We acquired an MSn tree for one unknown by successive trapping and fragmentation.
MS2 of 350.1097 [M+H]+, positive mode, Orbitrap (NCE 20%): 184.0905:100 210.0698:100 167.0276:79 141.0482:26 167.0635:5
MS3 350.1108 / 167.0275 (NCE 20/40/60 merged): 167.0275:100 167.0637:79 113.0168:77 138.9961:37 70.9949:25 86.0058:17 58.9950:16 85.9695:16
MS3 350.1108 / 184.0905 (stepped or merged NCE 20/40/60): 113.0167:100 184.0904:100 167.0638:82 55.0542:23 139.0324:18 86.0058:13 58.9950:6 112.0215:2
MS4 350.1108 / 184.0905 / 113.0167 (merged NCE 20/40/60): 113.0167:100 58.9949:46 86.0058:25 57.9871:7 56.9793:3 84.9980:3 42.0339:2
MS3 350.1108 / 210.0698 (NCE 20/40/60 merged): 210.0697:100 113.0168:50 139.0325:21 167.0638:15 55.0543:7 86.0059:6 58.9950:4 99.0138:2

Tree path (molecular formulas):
C15H20N5OS2+, minus C8H13N3S gives C7H7N2OS+
C15H20N5OS2+, minus C7H6N2OS gives C8H14N3S+, minus C4H9N gives C4H5N2S+
C15H20N5OS2+, minus C6H8N2S gives C9H12N3OS+
- Determine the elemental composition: C15H19N5OS2
- SMILES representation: O=C(Nc1nc(C2CC2)cs1)NC1CCN(c2nccs2)CC1
